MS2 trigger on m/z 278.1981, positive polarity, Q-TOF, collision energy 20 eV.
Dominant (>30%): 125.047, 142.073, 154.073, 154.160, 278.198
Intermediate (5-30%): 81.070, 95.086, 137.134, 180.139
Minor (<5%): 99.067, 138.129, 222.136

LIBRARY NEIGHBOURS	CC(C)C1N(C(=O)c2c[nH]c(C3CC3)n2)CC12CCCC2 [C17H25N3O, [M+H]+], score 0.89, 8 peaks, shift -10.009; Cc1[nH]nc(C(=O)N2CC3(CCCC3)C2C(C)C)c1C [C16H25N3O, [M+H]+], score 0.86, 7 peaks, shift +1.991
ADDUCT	[M+H]+
CANDIDATE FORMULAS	C14H23N5O (+2.0 ppm), C11H24FN5O2 (-2.1 ppm), C13H27NO5 (+6.9 ppm); 6 CHNOPSFCl formulas within 10 ppm
FORMULA	C14H23N5O
FRAGMENTS	180.139 C11H18NO+; 154.160 C10H20N+; 154.073 C5H8N5O+; 142.073 C4H8N5O+; 137.134 C10H17+; 125.047 C4H5N4O+; 95.086 C7H11+; 81.070 C6H9+
SMILES	CC(C)C1N(C(=O)Nc2cn(C)nn2)CC12CCCC2
